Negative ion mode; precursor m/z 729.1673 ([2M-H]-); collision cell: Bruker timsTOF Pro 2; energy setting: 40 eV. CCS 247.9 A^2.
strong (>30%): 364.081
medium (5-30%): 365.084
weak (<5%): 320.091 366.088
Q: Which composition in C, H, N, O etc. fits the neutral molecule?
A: C18H14F3NO4
